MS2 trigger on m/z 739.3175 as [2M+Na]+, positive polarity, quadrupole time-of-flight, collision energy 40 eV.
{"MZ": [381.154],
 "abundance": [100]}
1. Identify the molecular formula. C18H22N4O4
